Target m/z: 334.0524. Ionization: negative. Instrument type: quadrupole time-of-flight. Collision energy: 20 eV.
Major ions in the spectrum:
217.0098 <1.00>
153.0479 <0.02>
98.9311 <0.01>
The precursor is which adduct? [M-H]-
Deduce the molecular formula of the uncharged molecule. C13H18ClNO5S
Peak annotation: 217.0098 C9H10ClO2S-
Structure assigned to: methyl (2S)-2-[2-chloro-5-(propan-2-yl)benzenesulfonamido]-3-hydroxypropanoate
Putative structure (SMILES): COC(=O)C(CO)NS(=O)(=O)c1cc(C(C)C)ccc1Cl
